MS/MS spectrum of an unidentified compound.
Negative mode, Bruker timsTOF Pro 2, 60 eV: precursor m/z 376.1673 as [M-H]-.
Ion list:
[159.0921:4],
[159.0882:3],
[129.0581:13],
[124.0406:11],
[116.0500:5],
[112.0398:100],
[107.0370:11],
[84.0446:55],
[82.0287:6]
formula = C22H23N3O3
smiles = COc1ccc(N2CC(C(=O)N(C)Cc3cc4ccccc4[nH]3)CC2=O)cc1
